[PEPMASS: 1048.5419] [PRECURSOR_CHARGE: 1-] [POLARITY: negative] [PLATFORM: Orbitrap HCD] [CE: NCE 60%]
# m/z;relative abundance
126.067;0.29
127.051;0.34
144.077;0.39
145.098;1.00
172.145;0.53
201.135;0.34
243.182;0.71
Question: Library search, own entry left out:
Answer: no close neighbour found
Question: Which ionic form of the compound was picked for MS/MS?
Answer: [M-H]-
Question: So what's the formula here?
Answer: C46H75N13O15
Question: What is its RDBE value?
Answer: 16
Question: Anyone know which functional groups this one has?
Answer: carboxylic acid, amide, alcohol, primary amine, benzene ring
Question: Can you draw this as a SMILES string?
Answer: N(CC(=O)NC(C)C(=O)NC(CCC(N)=O)C(=O)NC(Cc1ccccc1)C(=O)NC(CO)C(=O)NC(CCCCN)C(=O)NC(C(=O)NC(C)C(=O)NC(C)C(=O)NC(CCCCN)C(=O)O)C(C)O)C(C)=O
